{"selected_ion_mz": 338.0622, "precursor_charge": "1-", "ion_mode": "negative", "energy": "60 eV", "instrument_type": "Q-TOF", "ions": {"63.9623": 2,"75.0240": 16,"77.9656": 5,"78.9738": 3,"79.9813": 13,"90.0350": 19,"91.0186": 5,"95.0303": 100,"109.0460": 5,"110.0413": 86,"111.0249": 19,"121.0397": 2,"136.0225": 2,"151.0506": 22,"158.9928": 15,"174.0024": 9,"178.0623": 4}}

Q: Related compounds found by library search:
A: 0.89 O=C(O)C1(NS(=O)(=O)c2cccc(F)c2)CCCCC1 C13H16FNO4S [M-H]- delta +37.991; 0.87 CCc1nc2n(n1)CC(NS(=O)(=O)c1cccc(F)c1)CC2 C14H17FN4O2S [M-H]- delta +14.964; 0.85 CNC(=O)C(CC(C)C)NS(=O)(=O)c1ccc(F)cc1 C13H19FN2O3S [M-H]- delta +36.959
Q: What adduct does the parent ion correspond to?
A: [M-H]-
Q: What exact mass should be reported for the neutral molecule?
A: 339.0689
Q: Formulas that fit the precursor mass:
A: C14H14FN3O4S (+1.7 ppm), C11H18ClF4NO2S (+3.5 ppm), C13H17Cl2F2N3O (-6.5 ppm), C8H14ClF4N5O3 (-7.8 ppm), C12H22NO4PS2 (-9.8 ppm); 92 CHNOPSFCl formulas within 10 ppm
Q: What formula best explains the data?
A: C14H14FN3O4S
Q: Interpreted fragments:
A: 174.0024 C9H4NOS-; 158.9928 C6H4FO2S-; 151.0506 C7H7N2O2-; 95.0303 C6H4F-; 90.0350 C6H4N-; 79.9813 H2NO2S-; 77.9656 NO2S-; 75.0240 C6H3-
Q: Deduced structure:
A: COC(=O)c1cc(C2CN(S(=O)(=O)c3cccc(F)c3)C2)n[nH]1
